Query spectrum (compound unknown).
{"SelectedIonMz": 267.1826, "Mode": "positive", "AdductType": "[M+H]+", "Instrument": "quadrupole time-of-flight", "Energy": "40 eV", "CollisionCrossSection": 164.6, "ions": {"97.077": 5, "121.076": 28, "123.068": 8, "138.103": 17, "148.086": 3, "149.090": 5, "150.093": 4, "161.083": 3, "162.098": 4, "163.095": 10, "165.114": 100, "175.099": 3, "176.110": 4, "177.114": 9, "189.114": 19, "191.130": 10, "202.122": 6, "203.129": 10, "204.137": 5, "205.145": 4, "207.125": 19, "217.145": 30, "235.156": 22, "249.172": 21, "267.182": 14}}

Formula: C13H22N4O2
Smiles: COCCC(CO)Nc1cc(N2CCCC2)ncn1
